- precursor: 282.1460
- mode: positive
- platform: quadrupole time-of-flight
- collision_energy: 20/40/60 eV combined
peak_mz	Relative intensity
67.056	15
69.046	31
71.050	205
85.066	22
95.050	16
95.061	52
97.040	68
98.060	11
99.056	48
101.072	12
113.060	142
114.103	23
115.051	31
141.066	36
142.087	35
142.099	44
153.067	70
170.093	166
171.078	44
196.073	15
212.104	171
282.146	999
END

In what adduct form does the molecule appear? [M+H]+
Formula: C13H19N3O4
Identify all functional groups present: amide
What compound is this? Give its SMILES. Cc1noc(COC2CN(C(=O)CC3CCCO3)C2)n1
Give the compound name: 1-{3-[(3-methyl-1,2,4-oxadiazol-5-yl)methoxy]azetidin-1-yl}-2-(oxolan-2-yl)ethan-1-one
